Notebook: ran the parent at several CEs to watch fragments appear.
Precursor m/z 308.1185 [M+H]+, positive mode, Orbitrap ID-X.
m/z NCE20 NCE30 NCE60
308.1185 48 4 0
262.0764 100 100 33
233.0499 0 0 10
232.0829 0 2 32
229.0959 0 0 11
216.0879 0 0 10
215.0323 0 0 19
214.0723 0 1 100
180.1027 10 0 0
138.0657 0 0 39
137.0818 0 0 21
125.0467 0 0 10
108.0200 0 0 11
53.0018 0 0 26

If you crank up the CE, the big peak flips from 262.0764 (C11H12N5OS+) to 214.0723 (C10H8N5O+).
Top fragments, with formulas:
262.0764 C11H12N5OS+; 232.0829 C10H10N5O2+; 214.0723 C10H8N5O+; 138.0657 C6H8N3O+; 53.0018 C3HO+
Identify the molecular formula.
C13H17N5O2S
Structure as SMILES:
CCOC(=O)c1cnc(SC)nc1Nc1cc(C)nn1C
